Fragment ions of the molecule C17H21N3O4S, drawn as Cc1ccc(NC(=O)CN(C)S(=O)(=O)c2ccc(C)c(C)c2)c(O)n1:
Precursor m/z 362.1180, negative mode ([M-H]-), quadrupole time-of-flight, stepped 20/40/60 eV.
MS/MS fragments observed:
strong: 169.0332 [C8H9O2S-]
medium: 362.1176 [C17H20N3O4S-]	192.0783 [C9H10N3O2-]	123.0564 [C6H7N2O-]	105.0711 [C8H9-]
